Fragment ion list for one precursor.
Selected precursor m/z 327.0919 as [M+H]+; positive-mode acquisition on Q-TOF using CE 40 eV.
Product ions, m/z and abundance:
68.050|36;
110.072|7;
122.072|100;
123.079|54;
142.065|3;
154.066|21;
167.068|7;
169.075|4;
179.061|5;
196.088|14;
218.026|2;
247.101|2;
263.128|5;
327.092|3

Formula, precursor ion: C16H15N4O2S+. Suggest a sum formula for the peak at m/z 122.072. C6H8N3+. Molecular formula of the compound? C16H14N4O2S. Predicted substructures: aniline nitrogen, sulfonamide, benzene ring. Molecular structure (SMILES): c1ccc2cccc3c2c1N(Cc1nc(C2CC2)n[nH]1)S3(=O)=O.
